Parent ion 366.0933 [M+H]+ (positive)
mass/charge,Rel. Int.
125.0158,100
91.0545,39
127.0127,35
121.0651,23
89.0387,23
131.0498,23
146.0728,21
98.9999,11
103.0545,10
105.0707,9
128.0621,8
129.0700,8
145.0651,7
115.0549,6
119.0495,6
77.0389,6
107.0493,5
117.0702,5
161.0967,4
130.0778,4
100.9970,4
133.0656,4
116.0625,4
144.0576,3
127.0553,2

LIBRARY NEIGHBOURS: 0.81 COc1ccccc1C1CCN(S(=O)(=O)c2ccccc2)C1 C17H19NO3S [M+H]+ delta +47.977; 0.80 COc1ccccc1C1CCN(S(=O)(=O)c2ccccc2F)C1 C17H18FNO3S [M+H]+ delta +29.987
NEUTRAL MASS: 365.0852
CANDIDATE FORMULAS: C18H20ClNO3S (+2.1 ppm), C8H12F5N7O4 (-2.9 ppm), C19H13ClFN5 (+4.6 ppm), C10H17FN7O3PS (+6.8 ppm); 122 CHNOPSFCl formulas within 10 ppm
FORMULA: C18H20ClNO3S
PRECURSOR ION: C18H21ClNO3S+
FRAGMENTS: 131.0498 C9H7O+, 125.0158 C7H6Cl+, 121.0651 C8H9O+, 91.0545 C7H7+, 89.0387 C7H5+
DIAGNOSTIC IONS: 125.0158 = chlorobenzyl; 91.0545 = benzyl/tropylium
GROUPS: methoxy; sulfonamide; benzene ring; pyrrolidine; aryl chloride
SMILES: COc1ccccc1C1CCN(S(=O)(=O)c2cc(Cl)ccc2C)C1
INSTRUMENT: Bruker timsTOF Pro 2
COLLISION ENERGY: 60 eV
CCS: 176.4
